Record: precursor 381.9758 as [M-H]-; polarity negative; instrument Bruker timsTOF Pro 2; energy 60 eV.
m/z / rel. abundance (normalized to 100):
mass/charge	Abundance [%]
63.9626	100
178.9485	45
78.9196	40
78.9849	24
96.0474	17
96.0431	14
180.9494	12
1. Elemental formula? C15H14BrNO4S
2. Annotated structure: O=C(NC1CCS(=O)(=O)C1)c1ccc(-c2ccc(Br)cc2)o1
